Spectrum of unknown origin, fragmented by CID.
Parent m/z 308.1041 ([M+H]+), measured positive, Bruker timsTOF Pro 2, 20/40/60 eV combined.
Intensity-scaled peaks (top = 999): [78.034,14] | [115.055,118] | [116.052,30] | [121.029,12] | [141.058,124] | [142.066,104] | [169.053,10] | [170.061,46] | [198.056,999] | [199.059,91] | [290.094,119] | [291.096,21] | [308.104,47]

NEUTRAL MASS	307.0957
PRECURSOR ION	C17H14N3O3+
FRAGMENTS	290.094 C17H12N3O2+; 198.056 C12H8NO2+; 170.061 C11H8NO+; 142.066 C10H8N+; 141.058 C10H7N+
NEUTRAL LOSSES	H2O (water) to 290.094
FORMULA	C17H13N3O3
RDBE	13
GROUPS	amide; phenol; benzene ring; pyridine
SMILES	c1cncc(NC(=O)c2ccc(Oc3cccnc3)cc2)c1O
